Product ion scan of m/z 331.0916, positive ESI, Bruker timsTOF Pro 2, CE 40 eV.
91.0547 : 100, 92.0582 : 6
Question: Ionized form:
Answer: [M+H]+
Question: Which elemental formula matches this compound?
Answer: C17H15FN2O2S
Question: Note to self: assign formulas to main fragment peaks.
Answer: 91.0547 C7H7+
Question: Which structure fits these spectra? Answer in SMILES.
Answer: Cc1ccc(-c2noc(CS(=O)Cc3ccccc3)n2)cc1F
